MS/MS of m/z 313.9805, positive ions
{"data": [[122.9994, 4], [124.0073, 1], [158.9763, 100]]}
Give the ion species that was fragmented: [M+H]+. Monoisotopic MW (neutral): 312.9731. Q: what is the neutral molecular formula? C13H9Cl2NO2S. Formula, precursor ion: C13H10Cl2NO2S+. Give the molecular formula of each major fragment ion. 158.9763 C7H5Cl2+; 122.9994 C7H4Cl+. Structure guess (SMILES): O=C(O)c1cccnc1SCc1ccc(Cl)cc1Cl. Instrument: Orbitrap ID-X. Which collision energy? NCE 60.
